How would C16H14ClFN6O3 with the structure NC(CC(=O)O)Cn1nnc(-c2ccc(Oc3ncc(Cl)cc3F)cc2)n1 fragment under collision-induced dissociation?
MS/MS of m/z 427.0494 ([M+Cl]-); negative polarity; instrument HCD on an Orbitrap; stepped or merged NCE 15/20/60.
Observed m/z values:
abundant (30-100%): m/z 145.981 / 290.024
less abundant (5-30%): m/z 391.071
low abundance (0-5%): m/z 262.018
